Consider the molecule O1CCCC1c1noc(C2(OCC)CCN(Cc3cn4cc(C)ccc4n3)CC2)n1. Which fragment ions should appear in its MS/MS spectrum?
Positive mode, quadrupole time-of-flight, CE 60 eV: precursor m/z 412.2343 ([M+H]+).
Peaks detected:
major [> 30 %]: m/z 145.0767
moderate [5–30 %]: m/z 119.0609 92.0500
CCS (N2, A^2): 198.6
